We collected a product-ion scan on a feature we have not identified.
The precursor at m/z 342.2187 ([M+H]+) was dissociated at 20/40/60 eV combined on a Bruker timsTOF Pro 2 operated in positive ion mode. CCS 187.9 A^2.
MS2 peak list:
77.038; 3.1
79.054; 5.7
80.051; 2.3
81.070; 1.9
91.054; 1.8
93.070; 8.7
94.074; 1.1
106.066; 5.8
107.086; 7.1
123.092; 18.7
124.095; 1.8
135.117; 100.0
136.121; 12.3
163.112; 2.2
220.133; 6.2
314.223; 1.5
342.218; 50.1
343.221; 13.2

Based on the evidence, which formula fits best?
C20H27N3O2
Q: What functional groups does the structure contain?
amide, pyridine
Canonical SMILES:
CC(NC(=O)CNC(=O)C12CC3CC(CC(C3)C1)C2)c1cccnc1
